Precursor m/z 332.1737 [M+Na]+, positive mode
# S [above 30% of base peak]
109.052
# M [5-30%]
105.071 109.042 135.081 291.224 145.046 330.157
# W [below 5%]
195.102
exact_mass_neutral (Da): 309.1841. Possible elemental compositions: C19H23N3O (+1.2 ppm), C18H28ClNO (-4.7 ppm), C14H23F4N3 (+5.4 ppm); 16 CHNOPSFCl formulas within 10 ppm. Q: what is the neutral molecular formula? C19H23N3O. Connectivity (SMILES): CC(C)C1N(C(=O)c2cccc3nccnc23)CC12CCCC2. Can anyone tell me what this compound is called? 5-[1-(propan-2-yl)-2-azaspiro[3.4]octane-2-carbonyl]quinoxaline. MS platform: Bruker timsTOF Pro 2. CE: 60 eV. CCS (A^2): 186.5.
